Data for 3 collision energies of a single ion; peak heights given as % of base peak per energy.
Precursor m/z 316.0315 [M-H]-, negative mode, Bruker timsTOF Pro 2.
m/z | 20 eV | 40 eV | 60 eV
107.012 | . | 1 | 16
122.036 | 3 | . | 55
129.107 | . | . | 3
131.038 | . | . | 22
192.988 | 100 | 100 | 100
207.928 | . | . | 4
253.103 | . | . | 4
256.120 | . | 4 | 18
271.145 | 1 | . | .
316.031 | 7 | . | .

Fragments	192.988 C10H6ClS-, 122.036 C5H4N3O-, 107.012 C4HN3O-
Formula	C15H12ClN3OS
Smiles	Cn1cc(NC(=O)c2ccc(-c3ccc(Cl)cc3)s2)cn1
Name	5-(4-chlorophenyl)-N-(1-methyl-1H-pyrazol-4-yl)thiophene-2-carboxamide
